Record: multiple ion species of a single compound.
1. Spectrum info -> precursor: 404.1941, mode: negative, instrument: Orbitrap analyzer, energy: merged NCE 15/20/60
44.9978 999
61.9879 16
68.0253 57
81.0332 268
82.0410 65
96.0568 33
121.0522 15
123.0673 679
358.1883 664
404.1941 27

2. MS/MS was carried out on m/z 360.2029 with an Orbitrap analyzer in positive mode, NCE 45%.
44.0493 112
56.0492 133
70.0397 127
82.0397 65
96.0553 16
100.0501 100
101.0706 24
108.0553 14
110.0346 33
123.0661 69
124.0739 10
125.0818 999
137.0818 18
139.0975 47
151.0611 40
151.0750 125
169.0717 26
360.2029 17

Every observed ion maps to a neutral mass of 359.1959 from 404.1941 as [M+HCOO]-; 359.1956 from 360.2029 as [M+H]+.
- Which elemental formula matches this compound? C18H25N5O3
- Annotated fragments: from the [M+HCOO]- precursor, 358.1883 C18H24N5O3-, 123.0673 C5H7N4-, 82.0410 C3H4N3-, 81.0332 C3H3N3-, 68.0253 C2H2N3-
- Suggested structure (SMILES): COc1ccc(CC(C)CNC(=O)N2CCn3cnnc3C2)cc1OC
